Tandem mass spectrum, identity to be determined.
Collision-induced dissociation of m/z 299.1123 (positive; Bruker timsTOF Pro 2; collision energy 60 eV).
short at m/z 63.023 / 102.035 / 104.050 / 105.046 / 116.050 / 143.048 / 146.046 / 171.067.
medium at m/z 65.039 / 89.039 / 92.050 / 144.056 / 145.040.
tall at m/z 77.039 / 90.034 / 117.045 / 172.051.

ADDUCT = [M+H]+
NEUTRAL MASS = 298.1041
DIAGNOSTIC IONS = 77.039 = phenyl
FORMULA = C13H13F3N4O
GROUPS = amide, benzene ring, trifluoromethyl
SMILES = C(=O)(NC(CC)C(F)(F)F)c1ncn(-c2ccccc2)n1
